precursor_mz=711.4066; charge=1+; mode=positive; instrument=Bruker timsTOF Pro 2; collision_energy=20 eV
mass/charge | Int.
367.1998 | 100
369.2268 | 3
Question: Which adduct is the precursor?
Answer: [2M+Na]+
Question: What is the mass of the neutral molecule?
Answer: 344.2100
Question: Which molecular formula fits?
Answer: C20H28N2O3
Question: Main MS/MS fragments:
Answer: 367.1998 C20H28N2NaO3+
